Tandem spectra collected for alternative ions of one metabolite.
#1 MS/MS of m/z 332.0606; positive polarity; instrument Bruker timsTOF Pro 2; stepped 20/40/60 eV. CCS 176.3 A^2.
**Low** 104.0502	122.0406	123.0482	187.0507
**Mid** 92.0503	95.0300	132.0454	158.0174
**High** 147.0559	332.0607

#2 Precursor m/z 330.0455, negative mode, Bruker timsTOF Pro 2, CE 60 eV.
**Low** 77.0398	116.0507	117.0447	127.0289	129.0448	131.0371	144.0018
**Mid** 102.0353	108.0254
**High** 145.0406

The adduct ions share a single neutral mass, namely 331.0533 from 332.0606 as [M+H]+, 331.0528 from 330.0455 as [M-H]-.
What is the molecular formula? C16H11ClFN3O2
Interpreted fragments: from the [M+H]+ precursor, 187.0507 C10H7N2O2+, 158.0174 C7H6ClFN+, 123.0482 C7H6FN+, 122.0406 C7H5FN+, 95.0300 C6H4F+
Best-matching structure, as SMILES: O=C(Cn1ncc(=O)c2ccccc21)Nc1cc(F)ccc1Cl
